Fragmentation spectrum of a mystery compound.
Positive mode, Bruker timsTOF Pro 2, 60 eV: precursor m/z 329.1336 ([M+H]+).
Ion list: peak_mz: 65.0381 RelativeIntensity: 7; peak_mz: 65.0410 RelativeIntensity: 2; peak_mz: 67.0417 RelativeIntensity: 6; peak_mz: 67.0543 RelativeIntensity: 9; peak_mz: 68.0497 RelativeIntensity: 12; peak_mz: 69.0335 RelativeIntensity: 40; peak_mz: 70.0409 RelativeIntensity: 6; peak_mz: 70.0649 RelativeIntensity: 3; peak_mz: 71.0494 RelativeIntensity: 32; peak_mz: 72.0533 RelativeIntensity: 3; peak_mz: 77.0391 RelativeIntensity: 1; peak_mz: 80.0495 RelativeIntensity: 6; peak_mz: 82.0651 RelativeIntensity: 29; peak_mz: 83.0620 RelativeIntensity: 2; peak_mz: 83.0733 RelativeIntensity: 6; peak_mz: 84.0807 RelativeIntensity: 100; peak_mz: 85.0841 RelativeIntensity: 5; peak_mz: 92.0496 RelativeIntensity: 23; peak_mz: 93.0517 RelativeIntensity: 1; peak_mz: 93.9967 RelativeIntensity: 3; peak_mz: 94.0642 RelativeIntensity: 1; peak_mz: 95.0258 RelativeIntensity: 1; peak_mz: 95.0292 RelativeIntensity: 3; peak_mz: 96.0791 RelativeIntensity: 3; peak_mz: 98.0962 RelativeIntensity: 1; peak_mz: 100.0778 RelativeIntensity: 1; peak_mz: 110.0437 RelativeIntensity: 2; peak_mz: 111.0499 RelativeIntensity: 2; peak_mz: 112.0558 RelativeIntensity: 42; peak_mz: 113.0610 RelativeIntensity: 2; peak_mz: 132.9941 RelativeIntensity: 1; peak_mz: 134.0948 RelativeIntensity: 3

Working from [M+H]+: M = 329.1336 - 1.0073 = 328.1263 Da.
Candidates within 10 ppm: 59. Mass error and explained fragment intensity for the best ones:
C15H21FN2O3S +1.9 ppm, 97%
C10H16F4N6O2 -2.3 ppm, 97%
C11H20F3N4O2P -3.9 ppm, 97%
Coverage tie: C15H21FN2O3S and C10H16F4N6O2. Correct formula C15H21FN2O3S, mass error +1.9 ppm, RDBE 6.
Peak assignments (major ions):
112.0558 C6H7FN+, loss of C9H15NO3S
84.0807 C5H10N+, loss of C10H12FNO3S; tetrahydropyridinium (piperidine type)
82.0651 C5H8N+, loss of C10H14FNO3S
71.0494 C4H7O+, loss of C11H15FN2O2S
69.0335 C4H5O+, loss of C11H17FN2O2S
Candidate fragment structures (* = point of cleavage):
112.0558 *Nc1ccccc1F
84.0807 *C1CCN(*)CC1
82.0651 *C1CCN(*)CC1
71.0494 *C1CCOC1
Identified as O=S(=O)(C1CCOC1)N1CCC(Nc2ccccc2F)CC1 (molecular formula C15H21FN2O3S).
